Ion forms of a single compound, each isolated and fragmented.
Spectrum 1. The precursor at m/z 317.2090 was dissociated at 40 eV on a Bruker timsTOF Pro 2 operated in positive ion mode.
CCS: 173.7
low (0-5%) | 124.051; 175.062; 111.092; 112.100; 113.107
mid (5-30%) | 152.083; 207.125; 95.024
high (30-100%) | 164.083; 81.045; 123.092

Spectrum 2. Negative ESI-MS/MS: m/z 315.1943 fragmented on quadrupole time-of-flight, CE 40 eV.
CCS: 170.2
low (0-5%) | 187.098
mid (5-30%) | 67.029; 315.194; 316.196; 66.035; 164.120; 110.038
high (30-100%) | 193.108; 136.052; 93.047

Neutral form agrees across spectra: 316.2017 from 317.2090 as [M+H]+, 316.2016 from 315.1943 as [M-H]-.
{"formula": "C16H24N6O", "fragments": "from the [M-H]- precursor, 193.108 C9H13N4O-; 136.052 C6H6N3O-; 93.047 C5H5N2-; 67.029 C3H3N2-; 66.035 C4H4N-", "smiles": "CC(C)n1ccnc1CN1CCCN(C(=O)c2cc[nH]n2)CC1"}
